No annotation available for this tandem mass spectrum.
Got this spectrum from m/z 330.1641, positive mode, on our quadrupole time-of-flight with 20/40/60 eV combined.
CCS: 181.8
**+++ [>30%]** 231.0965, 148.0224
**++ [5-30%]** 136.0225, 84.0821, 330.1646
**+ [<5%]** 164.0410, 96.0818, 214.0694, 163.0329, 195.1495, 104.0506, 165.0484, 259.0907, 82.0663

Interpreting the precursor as [M+H]+ gives M = 330.1641 - 1.0073, i.e. 329.1568 Da.
Accurate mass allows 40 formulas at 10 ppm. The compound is C18H23N3OS (+1.9 ppm, 9 rings plus double bonds).
Working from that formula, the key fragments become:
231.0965 C13H15N2S+, loss of C5H9NO
214.0694 C13H12NS+, loss of C5H12N2O
164.0410 C8H8N2S+, loss of C10H16NO
148.0224 C8H6NS+, loss of C10H18N2O
136.0225 C7H6NS+, loss of C11H18N2O
96.0818 C6H10N+, loss of C12H14N2OS
84.0821 C5H10N+, loss of C13H14N2OS
Spectrum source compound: O=C(NCC1CC1)C1(NCc2nc3ccccc3s2)CCCC1, C18H23N3OS.
